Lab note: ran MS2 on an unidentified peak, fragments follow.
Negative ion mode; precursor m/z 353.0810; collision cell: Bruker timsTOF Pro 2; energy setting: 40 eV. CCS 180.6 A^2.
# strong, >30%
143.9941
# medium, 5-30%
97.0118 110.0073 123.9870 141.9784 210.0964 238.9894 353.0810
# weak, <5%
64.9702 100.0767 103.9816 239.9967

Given [M-H]-, one obtains M = 353.0810 + 1.0073 = 354.0883 Da.
Formula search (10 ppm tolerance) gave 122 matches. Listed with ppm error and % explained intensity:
C13H20F2N2O3S2 -0.2 ppm, 100%
C9H16F5N4O3P +0.7 ppm, 95%
C15H18N2O6S -0.8 ppm, 100%
C10H19ClN6O4S +1.6 ppm, 100%
Both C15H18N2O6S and C13H20F2N2O3S2 rationalize the MS/MS pattern to the same extent, and the correct formula is C13H20F2N2O3S2 (-0.2 ppm, RDBE 4).
Sub-formulas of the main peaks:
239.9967 C7H8F2NO2S2-, loss of C6H11NO
143.9941 C2H4F2NO2S-, loss of C11H15NOS
141.9784 C2H2F2NO2S-, loss of C11H17NOS
123.9870 C2H3FNO2S-, loss of C11H16FNOS
97.0118 C5H5S-, loss of C8H14F2N2O3S
64.9702 HO2S-, loss of C13H18F2N2OS
Spectrum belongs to N-(2-{5-[(2,2-difluoroethyl)sulfamoyl]thiophen-2-yl}ethyl)-2,2-dimethylpropanamide (C13H20F2N2O3S2); structure given as CC(C)(C)C(=O)NCCc1ccc(S(=O)(=O)NCC(F)F)s1.
